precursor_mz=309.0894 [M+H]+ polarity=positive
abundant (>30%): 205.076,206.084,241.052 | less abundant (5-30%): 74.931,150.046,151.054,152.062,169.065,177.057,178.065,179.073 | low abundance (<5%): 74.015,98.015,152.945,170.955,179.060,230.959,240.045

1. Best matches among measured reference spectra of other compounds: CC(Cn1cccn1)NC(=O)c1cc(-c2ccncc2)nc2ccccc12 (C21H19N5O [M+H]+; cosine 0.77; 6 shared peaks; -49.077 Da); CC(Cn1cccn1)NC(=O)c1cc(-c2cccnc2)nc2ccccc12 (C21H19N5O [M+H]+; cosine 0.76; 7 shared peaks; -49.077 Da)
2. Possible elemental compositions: C11H20ClF3O2S (-1.1 ppm), C17H13ClN4 (-2.4 ppm), C13H19F2O2PS (+3.2 ppm); 33 CHNOPSFCl formulas within 5 ppm
3. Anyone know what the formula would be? C17H13ClN4
4. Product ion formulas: 241.052 C14H10ClN2+; 206.084 C14H10N2+; 205.076 C14H9N2+
5. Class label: Organoheterocyclic compounds / Benzimidazoles
6. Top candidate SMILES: C(c1cccc(Cl)c1)(c1ccc2nc[nH]c2c1)n1ccnc1
7. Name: Liarozole
8. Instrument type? Orbitrap ID-X, MSn scans merged into one pseudo-MS2
9. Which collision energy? merged NCE 15/20/40/60
